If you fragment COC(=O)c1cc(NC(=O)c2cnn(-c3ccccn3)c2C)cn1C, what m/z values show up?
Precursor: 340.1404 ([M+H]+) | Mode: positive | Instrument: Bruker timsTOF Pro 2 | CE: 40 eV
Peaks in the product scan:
(78.0338 12) <C5H4N+>
(131.0611 2)
(145.0402 12)
(149.0349 3) <C7H5N2O2+>
(158.0720 2) <C9H8N3+>
(160.0875 4) <C9H10N3+>
(186.0666 100) <C10H8N3O+>
CCS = 186.7
